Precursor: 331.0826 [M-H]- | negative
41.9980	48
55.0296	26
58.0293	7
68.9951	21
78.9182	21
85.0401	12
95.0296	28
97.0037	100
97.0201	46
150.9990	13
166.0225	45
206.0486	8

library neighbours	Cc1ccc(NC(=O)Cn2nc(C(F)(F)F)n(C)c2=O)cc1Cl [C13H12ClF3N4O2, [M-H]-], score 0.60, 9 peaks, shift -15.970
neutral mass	332.0896
candidate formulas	C13H12F4N4O2 (+0.7 ppm), C18H15ClF2N2 (+2.1 ppm), C14H8N10O (+4.9 ppm); 44 CHNOPSFCl formulas within 5 ppm
formula	C13H12F4N4O2
fragments	95.0296 C6H4F-, 68.9951 CF3-, 58.0293 C2H4NO-, 41.9980 CNO-
smiles	Cn1c(C(F)(F)F)nn(CC(=O)NCc2ccc(F)cc2)c1=O
instrument	Orbitrap ID-X
collision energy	NCE 60%
